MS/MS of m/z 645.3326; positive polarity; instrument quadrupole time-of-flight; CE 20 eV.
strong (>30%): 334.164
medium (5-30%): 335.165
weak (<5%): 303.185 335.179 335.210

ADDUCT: [2M+Na]+
FORMULA: C16H25NO5
